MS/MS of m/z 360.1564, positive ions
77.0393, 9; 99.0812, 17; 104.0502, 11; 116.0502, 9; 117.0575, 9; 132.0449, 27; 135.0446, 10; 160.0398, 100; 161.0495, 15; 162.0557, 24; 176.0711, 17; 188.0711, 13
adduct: [M+H]+
neutral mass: 359.1481
candidate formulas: C19H25N3S2 (+0.4 ppm), C18H21N3O5 (+2.8 ppm), C12H23F2N3O7 (-3.6 ppm), C11H18FN9O4 (+7.1 ppm); 65 CHNOPSFCl formulas within 10 ppm
formula: C18H21N3O5
diagnostic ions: 77.0393 = phenyl
smiles: Cc1c(C(=O)OCC2CCOCC2)nnn1-c1ccc2c(c1)OCCO2
instrument: Bruker timsTOF Pro 2
collision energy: 60 eV
ccs: 187.6
